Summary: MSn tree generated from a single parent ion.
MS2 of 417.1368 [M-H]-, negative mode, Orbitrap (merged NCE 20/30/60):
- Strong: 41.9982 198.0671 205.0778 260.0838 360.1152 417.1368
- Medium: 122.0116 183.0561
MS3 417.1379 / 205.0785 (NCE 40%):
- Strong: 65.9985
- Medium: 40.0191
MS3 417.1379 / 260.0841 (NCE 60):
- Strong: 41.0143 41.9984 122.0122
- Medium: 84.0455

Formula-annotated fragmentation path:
C23H18FN4O3-, minus C12H8N2O2 gives C11H10FN2O-
C23H18FN4O3-, minus C10H7NO gives C13H11FN3O2-
- Neutral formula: C23H19FN4O3
- Which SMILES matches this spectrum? C#CCNC(=O)c1cccc(-c2noc(C3CC(=O)N(C)C3c3ccc(F)cc3)n2)c1
